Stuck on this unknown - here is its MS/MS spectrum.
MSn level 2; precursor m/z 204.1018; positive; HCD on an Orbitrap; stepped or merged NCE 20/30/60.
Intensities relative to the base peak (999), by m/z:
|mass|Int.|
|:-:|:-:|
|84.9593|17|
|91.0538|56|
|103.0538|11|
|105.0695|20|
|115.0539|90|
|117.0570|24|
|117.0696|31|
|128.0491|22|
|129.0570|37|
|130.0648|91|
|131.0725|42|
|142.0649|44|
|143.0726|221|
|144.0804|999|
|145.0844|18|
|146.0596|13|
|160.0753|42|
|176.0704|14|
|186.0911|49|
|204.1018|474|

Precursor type [M+H]+; M(neutral) = 204.1018 - 1.0073 = 203.0945 Da.
My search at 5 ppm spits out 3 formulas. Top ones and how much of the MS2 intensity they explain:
C12H13NO2 -0.5 ppm, 98%
C7H14ClN5 +3.7 ppm, 0%
C5H13N7S -3.9 ppm, 1%
m/z 144.0804: C10H10N+ (C12H13NO2); unassigned (C5H13N7S).
Formula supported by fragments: C12H13NO2, -0.5 ppm, RDBE 7.
Major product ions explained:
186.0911 C12H12NO+, loss of water (H2O)
160.0753 C10H10NO+, loss of C2H4O
144.0804 C10H10N+, loss of acetic acid (C2H4O2)
143.0726 C10H9N+, loss of C2H5O2
142.0649 C10H8N+, loss of C2H6O2
130.0648 C9H8N+, loss of C3H6O2 (methyl acetate or propionic acid)
115.0539 C9H7+, loss of C3H7NO2
Fragment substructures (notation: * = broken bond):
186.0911 *C(=O)CCn1ccc2cc(C)ccc21
144.0804 *Cn1ccc2cc(C)ccc21
143.0726 *Cn1ccc2cc(C)ccc21
142.0649 *Cn1ccc2cc(C)ccc21
Conclusion: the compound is Cc1ccc2c(ccn2CCC(=O)O)c1, formula C12H13NO2.
Isomeric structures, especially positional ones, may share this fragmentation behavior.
